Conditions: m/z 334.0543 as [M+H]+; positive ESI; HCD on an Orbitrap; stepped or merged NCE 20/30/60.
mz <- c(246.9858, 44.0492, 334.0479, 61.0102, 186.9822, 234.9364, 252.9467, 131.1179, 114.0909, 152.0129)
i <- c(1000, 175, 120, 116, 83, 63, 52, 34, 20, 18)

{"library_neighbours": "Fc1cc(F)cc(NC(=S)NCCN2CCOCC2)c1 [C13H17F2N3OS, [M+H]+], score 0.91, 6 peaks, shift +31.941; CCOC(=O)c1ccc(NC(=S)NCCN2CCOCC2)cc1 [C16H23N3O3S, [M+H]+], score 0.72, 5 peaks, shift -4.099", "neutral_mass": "333.0469", "formula": "C13H17Cl2N3OS", "name": "N-(3,4-dichlorophenyl)-N'-[2-(4-morpholinyl)ethyl]thiourea", "smiles": "S=C(NCCN1CCOCC1)Nc1ccc(Cl)c(Cl)c1"}
